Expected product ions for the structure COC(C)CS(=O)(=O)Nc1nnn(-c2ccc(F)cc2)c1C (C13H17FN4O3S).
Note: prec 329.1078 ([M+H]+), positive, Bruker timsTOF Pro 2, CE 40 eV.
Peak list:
136.056	100
163.067	28
122.040	18
193.089	16	C9H10FN4+
149.057	16
192.081	14
148.056	13
123.048	12
95.029	11	C6H4F+
150.061	8
78.985	5	CH3O2S+
162.060	3
CCS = 171.9
